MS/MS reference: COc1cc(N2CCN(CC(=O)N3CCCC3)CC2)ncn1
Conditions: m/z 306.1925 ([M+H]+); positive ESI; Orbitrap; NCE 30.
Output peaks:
(207.124;100)
(152.082;80)
(306.192;26)
(178.098;19)
(82.065;3)
(111.055;2)
(126.066;2)
